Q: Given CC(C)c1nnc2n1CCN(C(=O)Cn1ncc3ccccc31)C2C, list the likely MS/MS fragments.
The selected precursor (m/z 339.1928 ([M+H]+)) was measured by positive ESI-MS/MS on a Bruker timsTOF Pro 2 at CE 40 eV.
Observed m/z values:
131.061;100, 138.103;24, 202.098;10, 180.137;9, 103.055;7, 165.114;4, 339.193;3, 104.051;3, 179.130;3, 123.079;2
CCS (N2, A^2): 176.8
